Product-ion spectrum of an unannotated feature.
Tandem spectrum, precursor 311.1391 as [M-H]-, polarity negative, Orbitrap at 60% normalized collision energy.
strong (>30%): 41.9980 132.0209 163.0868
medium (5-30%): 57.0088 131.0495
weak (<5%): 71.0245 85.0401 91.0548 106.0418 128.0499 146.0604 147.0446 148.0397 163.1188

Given [M-H]-, one obtains M = 311.1391 + 1.0073 = 312.1464 Da.
Candidates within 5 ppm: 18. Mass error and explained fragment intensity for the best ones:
C12H21N6O2P +0.1 ppm, 100%
C11H17FN8O2 +1.7 ppm, 100%
C18H20N2O3 -3.3 ppm, 100%
Equal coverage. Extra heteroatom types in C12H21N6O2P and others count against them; C18H20N2O3 stands (-3.3 ppm, RDBE 10).
Subformula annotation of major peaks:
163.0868 C9H11N2O-, loss of C9H8O2
132.0209 C8H4O2-, loss of C10H15N2O
131.0495 C9H7O-, loss of C9H12N2O2
57.0088 CHN2O-, loss of C17H18O2
41.9980 CNO-, loss of C17H19NO2; cyanate
The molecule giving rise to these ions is COc1ccc(CC(=O)NNC(=O)CCc2ccccc2)cc1 (C18H20N2O3).
